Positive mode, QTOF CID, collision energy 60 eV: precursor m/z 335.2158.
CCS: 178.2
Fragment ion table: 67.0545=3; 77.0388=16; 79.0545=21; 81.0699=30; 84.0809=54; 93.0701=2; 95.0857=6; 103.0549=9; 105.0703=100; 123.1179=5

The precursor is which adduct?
[M+H]+
Formula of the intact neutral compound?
C19H30N2OS
Which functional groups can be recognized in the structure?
amide; secondary amine; thioether; benzene ring; piperidine
Assigned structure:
Cc1cccc(CSCC(=O)NC2CC(C)(C)NC(C)(C)C2)c1
